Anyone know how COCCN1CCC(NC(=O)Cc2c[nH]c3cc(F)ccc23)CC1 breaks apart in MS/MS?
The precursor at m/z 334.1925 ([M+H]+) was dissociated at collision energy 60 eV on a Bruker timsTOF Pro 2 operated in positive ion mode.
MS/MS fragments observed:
# +++ (over 30%)
148.0566 [C9H7FN+]
# ++ (5 to 30%)
101.0389 [C8H5+], 128.0500 [C9H6N+], 142.1234 [C8H16NO+]
# + (up to 5%)
84.0814 [C5H10N+], 88.0761 [C4H10NO+], 98.0968 [C6H12N+], 110.0973 [C7H12N+], 146.0411 [C9H5FN+]
CCS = 180.8
